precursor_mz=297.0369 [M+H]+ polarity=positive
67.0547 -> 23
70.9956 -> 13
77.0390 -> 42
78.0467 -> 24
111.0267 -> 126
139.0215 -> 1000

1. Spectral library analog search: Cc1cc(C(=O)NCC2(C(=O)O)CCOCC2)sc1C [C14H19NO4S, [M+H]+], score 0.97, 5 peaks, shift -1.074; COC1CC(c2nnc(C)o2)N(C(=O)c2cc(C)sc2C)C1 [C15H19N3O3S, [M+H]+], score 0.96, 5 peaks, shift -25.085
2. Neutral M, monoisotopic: 296.0289
3. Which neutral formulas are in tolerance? C8H15ClF2O5S (-0.2 ppm), C12H12N2O3S2 (+2.3 ppm), C11H17ClO3S2 (-3.9 ppm), C14H11Cl2FN2 (+4.4 ppm), C16H8O6 (-8.3 ppm); 73 CHNOPSFCl formulas within 10 ppm
4. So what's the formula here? C12H12N2O3S2
5. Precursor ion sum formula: C12H13N2O3S2+
6. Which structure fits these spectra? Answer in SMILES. s1c(C)cc(C(=O)NCc2nc(C(=O)O)cs2)c1C
7. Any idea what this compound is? 2-{[(2,5-dimethylthiophen-3-yl)formamido]methyl}-1,3-thiazole-4-carboxylic acid
8. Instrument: Bruker timsTOF Pro 2
9. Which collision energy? stepped 20/40/60 eV
10. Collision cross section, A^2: 166.8
